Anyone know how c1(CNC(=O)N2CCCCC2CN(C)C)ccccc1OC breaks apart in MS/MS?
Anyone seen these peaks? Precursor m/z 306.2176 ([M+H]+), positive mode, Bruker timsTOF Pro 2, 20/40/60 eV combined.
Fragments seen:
strong (>30%): 143.1550 [C8H19N2+] 98.0966 [C6H12N+] 91.0544 [C7H7+]
medium (5-30%): 121.0653 [C8H9O+] 261.1604 [C15H21N2O2+]
weak (<5%): 169.1340 [C9H17N2O+] 93.0701 [C7H9+] 306.2182 [C17H28N3O2+]
CCS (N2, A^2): 174.3
